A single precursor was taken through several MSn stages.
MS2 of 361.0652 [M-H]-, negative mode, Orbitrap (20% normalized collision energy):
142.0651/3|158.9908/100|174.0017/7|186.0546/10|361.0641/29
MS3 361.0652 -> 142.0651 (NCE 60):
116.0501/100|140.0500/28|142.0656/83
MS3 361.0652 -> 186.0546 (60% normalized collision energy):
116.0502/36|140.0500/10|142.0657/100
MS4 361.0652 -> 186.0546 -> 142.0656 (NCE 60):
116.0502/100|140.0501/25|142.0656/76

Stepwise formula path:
C17H14FN2O4S- -(C7H6FNO4S)-> C10H8N-
C17H14FN2O4S- -(C6H6FNO2S)-> C11H8NO2- -(CO2)-> C10H8N-
1. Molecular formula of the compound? C17H15FN2O4S
2. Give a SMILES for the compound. c1cccc2c(CC(NS(=O)(=O)c3ccc(F)cc3)C(=O)O)c[nH]c12
